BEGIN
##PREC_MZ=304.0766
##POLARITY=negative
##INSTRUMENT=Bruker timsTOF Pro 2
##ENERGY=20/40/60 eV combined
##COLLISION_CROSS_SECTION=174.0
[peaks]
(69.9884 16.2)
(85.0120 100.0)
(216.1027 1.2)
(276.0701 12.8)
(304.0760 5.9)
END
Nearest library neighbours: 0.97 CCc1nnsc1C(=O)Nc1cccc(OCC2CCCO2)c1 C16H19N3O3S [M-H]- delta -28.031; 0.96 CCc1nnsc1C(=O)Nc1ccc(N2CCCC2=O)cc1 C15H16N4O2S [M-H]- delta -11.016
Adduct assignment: [M-H]-
Formulas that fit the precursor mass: C9H18F2NO6P (-0.3 ppm), C22H11NO (-0.6 ppm), C14H15N3O3S (+1.5 ppm), C12H17F2N3S2 (+2.2 ppm), C8H17F2N3O5S (-6.0 ppm); 53 CHNOPSFCl formulas within 10 ppm
Deduce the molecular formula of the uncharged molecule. C14H15N3O3S
Translate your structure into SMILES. CCc1nnsc1C(=O)Nc1ccc2c(c1)OCCCO2
